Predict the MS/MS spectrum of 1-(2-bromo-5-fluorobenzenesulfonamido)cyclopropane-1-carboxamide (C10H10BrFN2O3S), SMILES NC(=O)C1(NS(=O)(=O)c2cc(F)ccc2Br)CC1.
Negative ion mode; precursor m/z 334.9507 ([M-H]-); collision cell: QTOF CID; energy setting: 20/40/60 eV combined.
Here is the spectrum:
m/z (Th)  height
78.920  100
108.026  3
142.880  5
172.942  6
187.952  36
236.902  17
255.025  2
270.989  70
334.951  92
